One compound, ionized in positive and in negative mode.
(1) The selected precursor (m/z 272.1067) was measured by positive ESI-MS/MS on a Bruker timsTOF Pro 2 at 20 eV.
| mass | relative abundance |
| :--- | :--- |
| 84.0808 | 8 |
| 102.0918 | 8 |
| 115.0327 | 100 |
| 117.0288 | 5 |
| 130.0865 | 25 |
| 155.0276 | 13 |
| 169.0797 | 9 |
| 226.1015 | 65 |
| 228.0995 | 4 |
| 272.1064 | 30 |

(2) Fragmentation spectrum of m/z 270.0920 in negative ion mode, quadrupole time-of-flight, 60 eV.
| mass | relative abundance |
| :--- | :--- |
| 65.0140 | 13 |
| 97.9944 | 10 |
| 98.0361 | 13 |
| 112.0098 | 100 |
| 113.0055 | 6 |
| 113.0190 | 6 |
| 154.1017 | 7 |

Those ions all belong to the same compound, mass 271.0994 from 272.1067 as [M+H]+, 271.0993 from 270.0920 as [M-H]-.
- Formula: C11H17N3O3S
- Fragmentation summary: from the [M+H]+ precursor, 226.1015 C10H16N3OS+; 155.0276 C6H7N2OS+; 130.0865 C6H12NO2+; 115.0327 C4H7N2S+; 102.0918 C5H12NO+
- Resolved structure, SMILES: CCCC(NCC(=O)Nc1nc(C)cs1)C(=O)O
